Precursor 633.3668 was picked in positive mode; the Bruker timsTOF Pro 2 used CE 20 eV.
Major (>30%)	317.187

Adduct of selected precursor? [2M+H]+
What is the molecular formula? C18H24N2O3
